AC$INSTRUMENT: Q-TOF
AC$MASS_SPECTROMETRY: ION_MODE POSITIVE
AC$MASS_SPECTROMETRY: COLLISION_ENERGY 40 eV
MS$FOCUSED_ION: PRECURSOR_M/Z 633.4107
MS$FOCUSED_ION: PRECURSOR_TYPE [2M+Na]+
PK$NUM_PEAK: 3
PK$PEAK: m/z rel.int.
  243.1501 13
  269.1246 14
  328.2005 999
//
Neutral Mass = 305.2103
Precursor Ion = C34H54N6NaO4+
Fragments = 328.2005 C17H27N3NaO2+
Formula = C17H27N3O2
Groups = amide, urea, benzene ring
Smiles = CCCNC(=O)NC(C)(C)C(=O)NCCCc1ccccc1
